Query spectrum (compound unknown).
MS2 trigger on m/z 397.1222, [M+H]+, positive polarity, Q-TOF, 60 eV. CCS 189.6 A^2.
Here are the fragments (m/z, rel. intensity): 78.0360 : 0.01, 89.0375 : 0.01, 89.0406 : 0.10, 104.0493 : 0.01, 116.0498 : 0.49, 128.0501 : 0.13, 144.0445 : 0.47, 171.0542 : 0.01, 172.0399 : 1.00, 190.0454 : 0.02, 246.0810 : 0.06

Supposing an [M+H]+ ion, M works out to 397.1222 - 1.0073 = 396.1149 Da.
Accurate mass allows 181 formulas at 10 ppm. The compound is C21H20N2O4S (+1.4 ppm, 13 rings plus double bonds).
Subformula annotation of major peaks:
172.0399 C10H6NO2+, loss of C11H15NO2S
144.0445 C9H6NO+, loss of C12H15NO3S
128.0501 C9H6N+, loss of C12H15NO4S
116.0498 C8H6N+, loss of C13H15NO4S
89.0406 C4H9S+, loss of C17H12N2O4
Cleaved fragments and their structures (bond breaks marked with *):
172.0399 *C(=O)c1c[nH]c2ccccc2c1=O
144.0445 *c1c[nH]c2ccccc2c1=O
Compound: N-[3-(cyclopentanesulfonyl)phenyl]-4-oxo-1,4-dihydroquinoline-3-carboxamide. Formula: C21H20N2O4S. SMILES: O=C(Nc1cccc(S(=O)(=O)C2CCCC2)c1)c1c[nH]c2ccccc2c1=O.
